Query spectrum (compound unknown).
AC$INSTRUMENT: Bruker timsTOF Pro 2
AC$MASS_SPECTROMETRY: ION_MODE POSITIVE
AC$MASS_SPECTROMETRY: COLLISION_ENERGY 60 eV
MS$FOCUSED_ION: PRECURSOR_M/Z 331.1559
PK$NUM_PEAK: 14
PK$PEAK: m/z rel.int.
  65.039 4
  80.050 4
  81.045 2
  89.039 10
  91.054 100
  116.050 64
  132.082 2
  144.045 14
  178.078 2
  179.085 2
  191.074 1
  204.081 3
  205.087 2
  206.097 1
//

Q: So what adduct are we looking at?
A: [M+H]+
Q: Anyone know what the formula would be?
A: C20H18N4O
Q: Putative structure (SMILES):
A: c1ccc(Cn2ccnc2CNC(=O)c2cccc3cc[nH]c23)cc1
Q: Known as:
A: N-[(1-benzyl-1H-imidazol-2-yl)methyl]-1H-indole-7-carboxamide
